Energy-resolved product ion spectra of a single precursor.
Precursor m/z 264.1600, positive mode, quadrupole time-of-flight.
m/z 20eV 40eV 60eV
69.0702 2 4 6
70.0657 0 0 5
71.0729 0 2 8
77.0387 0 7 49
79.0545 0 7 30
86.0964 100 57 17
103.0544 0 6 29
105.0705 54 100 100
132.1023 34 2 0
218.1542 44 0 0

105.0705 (C8H9+) becomes the base peak at high energy, while 86.0964 (C5H12N+) holds that role at low energy.
What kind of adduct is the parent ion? [M+H]+. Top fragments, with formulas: 218.1542 C14H20NO+; 132.1023 C6H14NO2+; 105.0705 C8H9+; 103.0544 C8H7+; 86.0964 C5H12N+; 79.0545 C6H7+; 77.0387 C6H5+. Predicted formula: C15H21NO3. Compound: (2S)-3,3-dimethyl-2-[2-(2-methylphenyl)acetamido]butanoic acid. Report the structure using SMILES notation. c1(CC(=O)NC(C(=O)O)C(C)(C)C)ccccc1C.
